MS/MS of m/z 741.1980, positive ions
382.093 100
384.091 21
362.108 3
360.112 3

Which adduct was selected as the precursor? [2M+Na]+. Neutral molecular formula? C18H18ClN3O3. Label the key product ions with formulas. 382.093 C18H18ClN3NaO3+. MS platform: Bruker timsTOF Pro 2. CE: 40 eV. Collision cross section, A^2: 257.8.
